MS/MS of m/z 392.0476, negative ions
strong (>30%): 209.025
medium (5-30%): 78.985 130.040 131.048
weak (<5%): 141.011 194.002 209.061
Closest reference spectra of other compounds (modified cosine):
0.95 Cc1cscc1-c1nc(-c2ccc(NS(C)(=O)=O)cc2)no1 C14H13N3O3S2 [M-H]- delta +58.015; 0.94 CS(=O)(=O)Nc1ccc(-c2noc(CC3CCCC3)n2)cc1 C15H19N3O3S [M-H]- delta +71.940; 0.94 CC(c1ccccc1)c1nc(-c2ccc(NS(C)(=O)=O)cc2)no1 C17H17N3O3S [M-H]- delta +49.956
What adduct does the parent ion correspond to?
[M-H]-
Monoisotopic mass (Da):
393.0550
Possible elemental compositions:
C17H16ClN3O4S (-0.3 ppm), C15H10ClF2N7O2 (-1.0 ppm), C10H13ClFN9O3S (+3.6 ppm); 101 CHNOPSFCl formulas within 5 ppm
Which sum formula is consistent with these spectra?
C17H16ClN3O4S
MS2 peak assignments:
131.048 C7H5N3-; 78.985 CH3O2S-
Functional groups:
aniline nitrogen, sulfonamide, benzene ring, aryl chloride
Translate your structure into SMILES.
Cc1cc(Cl)ccc1OCc1nc(-c2ccc(NS(C)(=O)=O)cc2)no1
Instrument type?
Orbitrap ID-X
Collision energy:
NCE 45%
